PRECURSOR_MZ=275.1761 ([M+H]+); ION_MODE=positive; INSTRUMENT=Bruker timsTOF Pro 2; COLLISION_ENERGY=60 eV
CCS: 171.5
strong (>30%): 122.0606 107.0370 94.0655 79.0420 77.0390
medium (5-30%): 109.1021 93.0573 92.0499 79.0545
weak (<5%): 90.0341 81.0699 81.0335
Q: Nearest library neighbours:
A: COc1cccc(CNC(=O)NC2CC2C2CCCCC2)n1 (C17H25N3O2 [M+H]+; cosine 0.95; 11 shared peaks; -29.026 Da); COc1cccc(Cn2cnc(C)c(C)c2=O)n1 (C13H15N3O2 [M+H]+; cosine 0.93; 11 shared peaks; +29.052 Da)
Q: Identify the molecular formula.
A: C16H22N2O2
Q: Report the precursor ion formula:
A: C16H23N2O2+
Q: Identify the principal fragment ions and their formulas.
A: 122.0606 C7H8NO+; 107.0370 C6H5NO+; 94.0655 C6H8N+; 93.0573 C6H7N+; 92.0499 C6H6N+; 79.0545 C6H7+; 79.0420 C5H5N+; 77.0390 C6H5+
Q: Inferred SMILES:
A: COc1cccc(CC(=O)NCC2CC3CCC2C3)n1
